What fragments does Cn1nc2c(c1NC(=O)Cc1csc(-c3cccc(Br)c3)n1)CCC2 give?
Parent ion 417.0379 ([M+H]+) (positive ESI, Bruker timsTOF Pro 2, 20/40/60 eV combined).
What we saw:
- 94.066 (33)
- 109.077 (25) "C6H9N2+"
- 110.072 (40) "C5H8N3+"
- 121.077 (62) "C7H9N2+"
- 136.051 (112) "C6H6N3O+"
- 138.104 (344) "C7H12N3+"
- 164.083 (618) "C8H10N3O+"
- 181.961 (20)
- 251.948 (177) "C10H7BrNS+"
- 253.964 (25) "C10H9BrNS+"
- 279.943 (36) "C11H7BrNOS+"
- 417.039 (999) "C18H18BrN4OS+"
